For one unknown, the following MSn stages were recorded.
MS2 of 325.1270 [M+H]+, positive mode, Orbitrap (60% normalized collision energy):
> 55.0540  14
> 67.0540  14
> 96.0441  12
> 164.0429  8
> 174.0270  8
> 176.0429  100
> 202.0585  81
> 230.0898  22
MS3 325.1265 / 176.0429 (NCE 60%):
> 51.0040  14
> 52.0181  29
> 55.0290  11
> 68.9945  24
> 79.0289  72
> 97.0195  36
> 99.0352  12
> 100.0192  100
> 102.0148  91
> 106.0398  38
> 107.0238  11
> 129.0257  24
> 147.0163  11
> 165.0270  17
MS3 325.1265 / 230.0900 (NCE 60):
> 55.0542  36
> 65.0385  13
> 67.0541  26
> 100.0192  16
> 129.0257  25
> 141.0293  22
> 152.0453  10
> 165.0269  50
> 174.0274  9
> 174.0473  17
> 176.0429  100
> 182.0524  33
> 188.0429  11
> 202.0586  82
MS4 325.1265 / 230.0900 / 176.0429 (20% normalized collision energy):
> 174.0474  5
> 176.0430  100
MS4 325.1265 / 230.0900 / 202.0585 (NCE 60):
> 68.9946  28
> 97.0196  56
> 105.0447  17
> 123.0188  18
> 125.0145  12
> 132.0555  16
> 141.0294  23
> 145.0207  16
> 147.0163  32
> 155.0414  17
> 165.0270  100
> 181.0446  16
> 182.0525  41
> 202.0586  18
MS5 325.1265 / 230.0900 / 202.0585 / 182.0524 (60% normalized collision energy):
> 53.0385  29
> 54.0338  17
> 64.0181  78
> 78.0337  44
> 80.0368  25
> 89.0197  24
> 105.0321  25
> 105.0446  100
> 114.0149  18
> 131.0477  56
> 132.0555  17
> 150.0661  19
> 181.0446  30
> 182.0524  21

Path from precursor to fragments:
C15H16F3N4O+, minus C9H11NO gives C6H5F3N3+
C15H16F3N4O+, minus C5H5NO gives C10H11F3N3+, minus C4H6 gives C6H5F3N3+
C15H16F3N4O+, minus C5H5NO gives C10H11F3N3+, minus C2H4 gives C8H7F3N3+, minus FH gives C8H6F2N3+
1. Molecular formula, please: C15H15F3N4O
2. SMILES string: FC(F)(F)c1ccnc(N2CCC(COc3ccccn3)C2)n1
